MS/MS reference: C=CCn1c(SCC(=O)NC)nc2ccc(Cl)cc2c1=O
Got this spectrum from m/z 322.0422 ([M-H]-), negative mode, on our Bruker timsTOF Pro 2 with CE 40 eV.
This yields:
dominant (>30%) at m/z 151.9909 208.0292 235.0299.
intermediate (5-30%) at m/z 179.0025 [C8H4ClN2O-] 223.9809 248.0597.
minor (<5%) at m/z 151.0064 [C7H4ClN2-] 193.0167 [C9H6ClN2O-] 251.0048 [C11H8ClN2OS-].
CCS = 169.1
